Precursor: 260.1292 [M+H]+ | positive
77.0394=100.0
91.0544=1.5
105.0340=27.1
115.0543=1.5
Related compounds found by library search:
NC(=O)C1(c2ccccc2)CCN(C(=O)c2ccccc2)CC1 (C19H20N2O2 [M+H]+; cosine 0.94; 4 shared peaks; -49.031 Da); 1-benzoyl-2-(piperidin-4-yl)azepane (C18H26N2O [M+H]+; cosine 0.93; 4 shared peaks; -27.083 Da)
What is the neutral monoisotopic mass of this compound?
259.1208
Formulas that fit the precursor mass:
C12H18FNO4 (-0.2 ppm), C10H20F3NOS (+0.6 ppm), C8H17N7OS (+1.5 ppm), C15H17NO3 (+4.2 ppm), C12H21NO3S (-8.8 ppm); 14 CHNOPSFCl formulas within 10 ppm
Give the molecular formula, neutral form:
C15H17NO3
Key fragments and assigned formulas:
105.0340 C7H5O+; 77.0394 C6H5+
Can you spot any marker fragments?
105.0340 = benzoyl; 77.0394 = phenyl
Detected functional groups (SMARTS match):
ester, amide, benzene ring, pyrrolidine
SMILES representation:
CCOC(=O)C12CC(CN1C(=O)c1ccccc1)C2
MS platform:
Bruker timsTOF Pro 2
Energy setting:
60 eV
